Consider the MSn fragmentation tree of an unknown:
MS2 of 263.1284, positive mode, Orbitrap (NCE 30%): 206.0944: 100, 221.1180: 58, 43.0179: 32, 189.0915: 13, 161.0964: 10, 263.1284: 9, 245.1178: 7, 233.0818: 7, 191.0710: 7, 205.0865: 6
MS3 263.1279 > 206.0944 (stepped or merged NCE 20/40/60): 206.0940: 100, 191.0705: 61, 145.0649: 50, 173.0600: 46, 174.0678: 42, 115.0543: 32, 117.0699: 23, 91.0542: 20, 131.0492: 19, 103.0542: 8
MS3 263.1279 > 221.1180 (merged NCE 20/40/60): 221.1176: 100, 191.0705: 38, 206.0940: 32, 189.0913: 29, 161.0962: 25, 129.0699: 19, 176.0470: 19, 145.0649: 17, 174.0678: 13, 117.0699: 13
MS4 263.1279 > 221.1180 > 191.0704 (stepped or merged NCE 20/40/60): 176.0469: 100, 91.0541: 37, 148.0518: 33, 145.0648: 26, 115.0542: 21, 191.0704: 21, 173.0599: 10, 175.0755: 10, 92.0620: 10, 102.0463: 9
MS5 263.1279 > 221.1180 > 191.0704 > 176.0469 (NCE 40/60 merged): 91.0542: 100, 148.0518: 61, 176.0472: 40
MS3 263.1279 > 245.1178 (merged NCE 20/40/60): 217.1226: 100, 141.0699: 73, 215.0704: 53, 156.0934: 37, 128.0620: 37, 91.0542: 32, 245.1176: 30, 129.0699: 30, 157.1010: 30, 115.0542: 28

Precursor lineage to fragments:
C15H19O4+ -(C3H5O)-> C12H14O3+
C15H19O4+ -(C2H2O)-> C13H17O3+ -(C2H6)-> C11H11O3+ -(CH3)-> C10H8O3+
C15H19O4+ -(H2O)-> C15H17O3+
Question: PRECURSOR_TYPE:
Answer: [M+H]+
Question: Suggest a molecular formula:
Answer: C15H18O4
Question: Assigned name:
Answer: Ethanone, 1-(5,8-dimethoxy-2,2-dimethyl-2H-1-benzopyran-6-yl)-
Question: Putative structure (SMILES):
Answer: COc1cc(C(C)=O)c(OC)c2c1OC(C)(C)C=C2
